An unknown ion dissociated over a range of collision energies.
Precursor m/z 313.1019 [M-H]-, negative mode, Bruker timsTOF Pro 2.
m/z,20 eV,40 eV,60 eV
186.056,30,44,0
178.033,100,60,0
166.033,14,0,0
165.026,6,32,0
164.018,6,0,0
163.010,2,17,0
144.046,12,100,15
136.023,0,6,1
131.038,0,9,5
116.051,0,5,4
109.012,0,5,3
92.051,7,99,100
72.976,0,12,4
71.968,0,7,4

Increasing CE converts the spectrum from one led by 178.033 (C9H8NOS-) to one led by 92.051 (C6H6N-).
Key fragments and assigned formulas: 178.033 C9H8NOS-; 166.033 C8H8NOS-; 165.026 C8H7NOS-; 163.010 C8H5NOS-; 92.051 C6H6N-; 72.976 C2HOS-
Formula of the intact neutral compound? C17H18N2O2S
Compound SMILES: CC(SCC(=O)Nc1ccccc1)C(=O)Nc1ccccc1
